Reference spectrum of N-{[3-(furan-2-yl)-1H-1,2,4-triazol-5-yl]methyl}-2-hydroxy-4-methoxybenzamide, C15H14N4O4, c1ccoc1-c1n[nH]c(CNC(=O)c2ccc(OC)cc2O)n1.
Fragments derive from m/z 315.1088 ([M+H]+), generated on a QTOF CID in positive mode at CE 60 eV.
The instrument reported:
80.0268 8
93.0343 6
94.0299 30
95.0501 55
108.0215 35
123.0447 9
148.0514 21
151.0399 100
CCS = 173.6
